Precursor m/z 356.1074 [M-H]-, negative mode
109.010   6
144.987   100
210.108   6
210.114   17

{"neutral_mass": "357.1143", "formula": "C17H21ClFNO4", "precursor_ion": "C17H20ClFNO4-", "fragments": "210.114 C11H16NO3-; 144.987 C6H3ClFO-; 109.010 C6H2FO-", "smiles": "O=C(O)CCC1CCCN(C(=O)CCOc2ccc(F)cc2Cl)C1", "instrument": "Bruker timsTOF Pro 2", "collision_energy": "40 eV", "ccs": "188.5"}
